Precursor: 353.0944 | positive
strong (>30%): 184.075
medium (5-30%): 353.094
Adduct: [M+Na]+
Exact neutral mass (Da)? 330.1038
Which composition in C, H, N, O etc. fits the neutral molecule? C17H18N2O3S
What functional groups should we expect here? benzene ring, pyrazole
Molecular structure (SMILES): CCCCOc1ccc2cc(S(=O)(=O)n3cccn3)ccc2c1
Which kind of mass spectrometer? Orbitrap ID-X
CE: NCE 20%
